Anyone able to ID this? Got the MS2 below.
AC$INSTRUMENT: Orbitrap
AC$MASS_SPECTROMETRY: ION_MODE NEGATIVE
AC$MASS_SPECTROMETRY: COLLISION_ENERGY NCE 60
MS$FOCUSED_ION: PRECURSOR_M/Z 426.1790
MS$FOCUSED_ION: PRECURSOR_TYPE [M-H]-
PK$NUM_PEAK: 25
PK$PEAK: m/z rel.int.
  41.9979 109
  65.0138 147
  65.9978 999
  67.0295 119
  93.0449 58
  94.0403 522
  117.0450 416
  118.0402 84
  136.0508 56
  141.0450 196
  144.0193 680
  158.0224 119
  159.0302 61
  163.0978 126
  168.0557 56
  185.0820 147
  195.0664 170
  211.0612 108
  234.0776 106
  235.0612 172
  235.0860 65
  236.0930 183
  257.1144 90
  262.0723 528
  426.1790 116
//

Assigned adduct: [M-H]-. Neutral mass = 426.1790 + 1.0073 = 427.1863 Da.
Taking C22H21N9O from the 63 candidates at 5 ppm (-1.5 ppm error, RDBE 17).
Interpretation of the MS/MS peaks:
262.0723 C14H8N5O-, loss of C8H12N4
236.0930 C13H10N5-, loss of C9H10N4O
163.0978 C8H11N4-, loss of C14H9N5O
144.0193 C7H2N3O-, loss of C15H18N6
117.0450 C7H5N2-, loss of C15H15N7O
94.0403 C4H4N3-, loss of C18H16N6O
65.0138 C3HN2-, loss of C19H19N7O
Parts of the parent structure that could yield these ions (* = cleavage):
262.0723 *C(=O)c1cn(-c2cc(Nc3ccccc3)ncn2)cn1
236.0930 *c1cn(-c2cc(Nc3ccccc3)ncn2)cn1
163.0978 *N1CCN(c2ncccn2)CC1
65.0138 *c1cn(*)cn1
Identified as N-PHENYL-6-{4-[4-(PYRIMIDIN-2-YL)PIPERAZINE-1-CARBONYL]-1H-IMIDAZOL-1-YL}PYRIMIDIN-4-AMINE (C22H21N9O); SMILES: O=C(c1cn(-c2cc(Nc3ccccc3)ncn2)cn1)N1CCN(c2ncccn2)CC1
